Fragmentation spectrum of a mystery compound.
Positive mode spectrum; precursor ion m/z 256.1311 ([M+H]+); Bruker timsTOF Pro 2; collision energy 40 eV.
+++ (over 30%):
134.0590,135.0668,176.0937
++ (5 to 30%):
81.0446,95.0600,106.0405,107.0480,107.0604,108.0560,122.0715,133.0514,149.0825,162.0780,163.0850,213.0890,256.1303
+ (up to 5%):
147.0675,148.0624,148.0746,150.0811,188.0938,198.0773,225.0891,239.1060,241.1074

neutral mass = 255.1232
fragments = 176.0937 C8H10N5+, 135.0668 C6H7N4+, 134.0590 C6H6N4+
formula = C12H13N7
groups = aniline nitrogen; imidazole; pyrimidine
smiles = CN(Cc1ncccn1)c1ncnc2c1ncn2C
